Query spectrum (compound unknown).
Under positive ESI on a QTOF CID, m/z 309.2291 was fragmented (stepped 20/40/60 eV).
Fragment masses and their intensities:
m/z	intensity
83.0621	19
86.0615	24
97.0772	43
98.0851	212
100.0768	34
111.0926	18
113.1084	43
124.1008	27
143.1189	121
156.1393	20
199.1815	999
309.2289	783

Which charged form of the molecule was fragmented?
[M+H]+
Monoisotopic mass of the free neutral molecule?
308.2212
Any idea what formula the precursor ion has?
C16H29N4O2+
What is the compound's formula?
C16H28N4O2
Notes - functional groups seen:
alcohol; tertiary amine; piperazine
Please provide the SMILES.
CC(C)(C)C(O)CN1CCN(Cc2nnc(C3CC3)o2)CC1
